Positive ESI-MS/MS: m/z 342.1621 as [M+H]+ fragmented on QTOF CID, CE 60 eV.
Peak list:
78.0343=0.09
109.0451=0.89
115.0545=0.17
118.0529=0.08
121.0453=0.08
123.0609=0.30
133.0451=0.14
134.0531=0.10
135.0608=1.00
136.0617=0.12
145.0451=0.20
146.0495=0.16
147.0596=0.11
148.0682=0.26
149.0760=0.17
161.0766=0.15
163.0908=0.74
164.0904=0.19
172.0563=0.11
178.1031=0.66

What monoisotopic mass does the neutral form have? 341.1540
Formula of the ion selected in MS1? C19H21FN3O2+
Main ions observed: 178.1031 C11H13FN+, 163.0908 C11H12F+, 135.0608 C9H8F+, 123.0609 C8H8F+, 109.0451 C7H6F+
Assignment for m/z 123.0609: C8H8F+
Interpret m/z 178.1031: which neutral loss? C8H8N2O2
Informative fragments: 109.0451 = fluorobenzyl
What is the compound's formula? C19H20FN3O2
Sum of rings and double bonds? 11
Predicted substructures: amide; benzene ring; pyridine; pyrrolidine; aryl fluoride
Enter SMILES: CNC(=O)c1ccc(C(=O)N2CCC(C)C2c2cccc(F)c2)cn1
